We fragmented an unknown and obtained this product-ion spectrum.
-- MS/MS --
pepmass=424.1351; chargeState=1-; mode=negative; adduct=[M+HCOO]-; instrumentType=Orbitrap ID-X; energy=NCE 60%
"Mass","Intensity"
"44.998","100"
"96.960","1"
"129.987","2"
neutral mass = 379.1366
precursor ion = C19H23FN3O5S-
formula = C18H22FN3O3S
rdbe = 9
groups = amide, sulfone, benzene ring, pyrazole, aryl fluoride
smiles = C1CCS(=O)(=O)CC(c2cnn(C)c2)N1C(=O)CCc1ccccc1F
